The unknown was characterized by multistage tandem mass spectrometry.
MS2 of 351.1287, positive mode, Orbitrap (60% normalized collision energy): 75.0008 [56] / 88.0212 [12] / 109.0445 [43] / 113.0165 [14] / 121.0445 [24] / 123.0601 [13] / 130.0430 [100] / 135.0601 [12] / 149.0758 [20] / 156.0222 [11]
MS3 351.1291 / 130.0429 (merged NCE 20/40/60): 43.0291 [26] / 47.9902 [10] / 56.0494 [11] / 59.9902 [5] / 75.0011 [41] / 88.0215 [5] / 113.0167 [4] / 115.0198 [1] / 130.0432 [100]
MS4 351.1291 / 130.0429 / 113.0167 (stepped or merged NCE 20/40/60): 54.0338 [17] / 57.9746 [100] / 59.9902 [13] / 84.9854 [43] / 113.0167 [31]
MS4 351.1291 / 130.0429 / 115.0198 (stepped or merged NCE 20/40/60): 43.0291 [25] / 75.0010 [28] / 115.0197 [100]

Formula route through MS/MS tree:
C16H20FN4O2S+, minus C12H12FNO2 gives C4H8N3S+, minus H3N gives C4H5N2S+
C16H20FN4O2S+, minus C12H12FNO2 gives C4H8N3S+, minus CH3 gives C3H5N3S+
- Ion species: [M+H]+
- Write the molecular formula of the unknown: C16H19FN4O2S
- What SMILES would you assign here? CCc1nnc(NC(=O)NC2(c3ccc(F)cc3)CCOCC2)s1
